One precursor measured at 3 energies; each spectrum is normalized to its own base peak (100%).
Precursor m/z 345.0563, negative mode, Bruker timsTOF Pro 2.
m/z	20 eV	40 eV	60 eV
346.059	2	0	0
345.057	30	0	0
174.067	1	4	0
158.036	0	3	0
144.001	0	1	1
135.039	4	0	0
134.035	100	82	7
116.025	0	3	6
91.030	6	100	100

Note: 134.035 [C6H4N3O-] is the top peak at low CE, replaced by 91.030 [C5H3N2-] once the energy is high.
Adduct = [M-H]-
Formula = C16H12ClFN4O2
Smiles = N#Cc1c[nH]c(C(=O)NC2CC(=O)N(c3ccc(Cl)c(F)c3)C2)c1
